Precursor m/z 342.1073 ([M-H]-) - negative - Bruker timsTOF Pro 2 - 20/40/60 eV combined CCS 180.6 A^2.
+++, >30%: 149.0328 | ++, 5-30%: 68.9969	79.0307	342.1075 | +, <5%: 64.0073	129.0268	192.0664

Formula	C15H16F3N3O3
Smiles	COc1ccc(CNC(=O)c2cc(C(F)(F)F)nn2C)c(OC)c1
Name	N-[(2,4-dimethoxyphenyl)methyl]-1-methyl-3-(trifluoromethyl)-1H-pyrazole-5-carboxamide
